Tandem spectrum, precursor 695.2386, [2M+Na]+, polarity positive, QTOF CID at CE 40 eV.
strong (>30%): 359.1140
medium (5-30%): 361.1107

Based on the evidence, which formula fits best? C17H21ClN2O3
